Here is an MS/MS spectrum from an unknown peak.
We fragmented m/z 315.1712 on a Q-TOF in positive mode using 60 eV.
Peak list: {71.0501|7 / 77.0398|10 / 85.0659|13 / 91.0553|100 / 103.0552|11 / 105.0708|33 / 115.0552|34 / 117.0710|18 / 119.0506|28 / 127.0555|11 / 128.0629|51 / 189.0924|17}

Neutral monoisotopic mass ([M+H]+): 315.1712 - 1.0073 = 314.1639 Da
35 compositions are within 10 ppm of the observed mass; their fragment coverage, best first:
C18H22N2O3 +2.8 ppm, 100%
C11H22N8OS +0.6 ppm, 97%
C12H23N6O2P +6.1 ppm, 97%
C11H19FN8O2 +7.7 ppm, 97%
Top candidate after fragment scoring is C18H22N2O3 at +2.8 ppm with RDBE 9.
Observed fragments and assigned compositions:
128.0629 C10H8+, loss of C8H15N2O3
119.0506 C8H7O+, loss of C10H16N2O2
115.0552 C9H7+, loss of C9H16N2O3
105.0708 C8H9+, loss of C10H14N2O3
91.0553 C7H7+, loss of C11H16N2O3; benzyl/tropylium
The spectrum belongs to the C18H22N2O3 compound COC1(c2noc(-c3cccc(C4CCCOC4)c3)n2)CCC1.
